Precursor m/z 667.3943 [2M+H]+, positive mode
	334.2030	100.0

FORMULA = C19H27NO4
FRAGMENTS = 334.2030 C19H28NO4+
RDBE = 7
INSTRUMENT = Bruker timsTOF Pro 2
COLLISION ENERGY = 20 eV
CCS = 246.4
